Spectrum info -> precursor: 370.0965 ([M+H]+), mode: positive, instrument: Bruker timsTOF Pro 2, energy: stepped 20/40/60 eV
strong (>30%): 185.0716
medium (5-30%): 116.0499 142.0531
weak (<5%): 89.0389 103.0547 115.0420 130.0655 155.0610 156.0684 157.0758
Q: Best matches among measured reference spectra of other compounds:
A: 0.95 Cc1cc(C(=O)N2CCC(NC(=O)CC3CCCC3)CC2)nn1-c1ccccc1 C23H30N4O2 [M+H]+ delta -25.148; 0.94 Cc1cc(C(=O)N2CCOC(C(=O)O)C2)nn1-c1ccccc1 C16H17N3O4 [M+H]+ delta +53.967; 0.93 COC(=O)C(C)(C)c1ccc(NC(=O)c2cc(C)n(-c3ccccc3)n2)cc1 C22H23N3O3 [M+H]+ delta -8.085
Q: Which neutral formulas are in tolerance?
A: C20H11F4N3 (+0.8 ppm), C13H18ClF2N3O5 (-2.9 ppm), C19H16ClN3O3 (+3.3 ppm), C11H17ClF5N3O3 (+3.7 ppm); 128 CHNOPSFCl formulas within 10 ppm
Q: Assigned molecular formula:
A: C19H16ClN3O3
Q: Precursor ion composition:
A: C19H17ClN3O3+
Q: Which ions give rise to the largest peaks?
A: 185.0716 C11H9N2O+; 142.0531 C9H6N2+
Q: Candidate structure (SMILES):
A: COC(=O)c1ccc(NC(=O)c2cc(C)n(-c3ccccc3)n2)cc1Cl
